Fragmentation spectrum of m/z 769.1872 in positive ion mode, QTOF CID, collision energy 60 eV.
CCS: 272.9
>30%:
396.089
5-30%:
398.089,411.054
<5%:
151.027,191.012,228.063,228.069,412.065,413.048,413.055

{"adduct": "[2M+Na]+", "neutral_mass": "373.0984", "formula": "C19H19NO5S", "smiles": "CC(OC(=O)c1cc2c(s1)CCC2)C(=O)Nc1ccc2c(c1)OCCO2"}
